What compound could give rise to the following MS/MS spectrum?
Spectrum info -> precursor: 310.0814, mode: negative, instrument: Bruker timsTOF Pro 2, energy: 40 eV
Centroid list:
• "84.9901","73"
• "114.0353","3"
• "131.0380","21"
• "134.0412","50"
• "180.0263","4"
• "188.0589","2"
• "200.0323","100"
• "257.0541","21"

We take [M-H]-, so the intact neutral weighs 310.0814 + 1.0073 = 311.0887 Da.
Mass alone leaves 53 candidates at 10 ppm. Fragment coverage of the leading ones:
C15H16F2NO2P 0.0 ppm, 100%
C10H22N3O2PS2 -1.4 ppm, 99%
C14H12F3N3O2 +1.7 ppm, 100%
C11H22ClN3OS2 -1.9 ppm, 99%
Tie-break: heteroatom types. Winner C14H12F3N3O2 (+1.7 ppm, RDBE 9); runner-up C15H16F2NO2P needs more element kinds.
Subformula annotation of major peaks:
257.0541 C11H8F3N2O2-, loss of C3H3N
200.0323 C9H5F3NO-, loss of C5H6N2O
180.0263 C9H4F2NO-, loss of C5H7FN2O
131.0380 C8H5NO-, loss of C6H6F3N2O
84.9901 CF3O-, loss of C13H11N3O
Candidate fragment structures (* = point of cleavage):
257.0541 *N(C)C(=O)c1cc2ccc(OC(F)(F)F)cc2[nH]1
200.0323 *c1cc2ccc(OC(F)(F)F)cc2[nH]1
131.0380 *Oc1ccc2cc(*)[nH]c2c1
84.9901 *OC(F)(F)F
Identified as CN(CCC#N)C(=O)c1cc2ccc(OC(F)(F)F)cc2[nH]1 (molecular formula C14H12F3N3O2).
